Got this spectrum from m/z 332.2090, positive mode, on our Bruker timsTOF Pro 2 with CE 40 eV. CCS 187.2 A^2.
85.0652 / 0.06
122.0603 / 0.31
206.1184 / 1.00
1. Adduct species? [M+H]+
2. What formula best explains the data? C17H25N5O2
3. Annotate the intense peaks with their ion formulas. 206.1184 C12H16NO2+, 122.0603 C7H8NO+, 85.0652 C5H9O+
4. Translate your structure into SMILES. Cc1cc(C(=O)NC(C)c2ncnn2C)c(C)n1C1CCCOC1
